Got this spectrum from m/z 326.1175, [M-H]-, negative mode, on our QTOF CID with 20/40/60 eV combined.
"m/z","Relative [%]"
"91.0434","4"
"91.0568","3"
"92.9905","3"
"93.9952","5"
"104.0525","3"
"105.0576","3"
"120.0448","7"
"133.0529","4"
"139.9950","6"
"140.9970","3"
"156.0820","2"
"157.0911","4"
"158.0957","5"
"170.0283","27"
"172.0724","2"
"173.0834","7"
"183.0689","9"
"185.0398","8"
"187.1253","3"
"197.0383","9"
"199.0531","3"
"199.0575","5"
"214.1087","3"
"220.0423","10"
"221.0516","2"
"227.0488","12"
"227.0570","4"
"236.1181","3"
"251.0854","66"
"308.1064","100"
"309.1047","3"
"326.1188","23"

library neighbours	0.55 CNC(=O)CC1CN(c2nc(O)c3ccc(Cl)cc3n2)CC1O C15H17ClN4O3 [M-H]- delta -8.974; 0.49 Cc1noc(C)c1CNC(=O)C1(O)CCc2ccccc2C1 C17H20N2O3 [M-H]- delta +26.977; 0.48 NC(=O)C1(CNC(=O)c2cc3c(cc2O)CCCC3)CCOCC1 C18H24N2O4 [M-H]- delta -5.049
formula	C14H21N3O4S
precursor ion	C14H20N3O4S-
smiles	C(=O)(CC1CN(c2ccc(S(=O)(=O)NC)cc2)CC1O)NC
